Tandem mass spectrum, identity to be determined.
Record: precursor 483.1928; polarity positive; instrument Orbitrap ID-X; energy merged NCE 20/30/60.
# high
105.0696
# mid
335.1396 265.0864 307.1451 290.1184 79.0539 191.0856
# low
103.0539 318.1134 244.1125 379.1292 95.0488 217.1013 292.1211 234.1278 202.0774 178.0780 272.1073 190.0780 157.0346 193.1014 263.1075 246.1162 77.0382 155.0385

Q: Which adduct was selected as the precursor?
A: [M+H]+
Q: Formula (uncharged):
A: C29H26N2O5
Q: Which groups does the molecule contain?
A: carboxylic acid, carbamate, benzene ring
Q: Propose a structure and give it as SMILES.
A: Cc1noc(-c2ccc(-c3ccc(C4(C(=O)O)CC4)cc3)cc2)c1NC(=O)OC(C)c1ccccc1
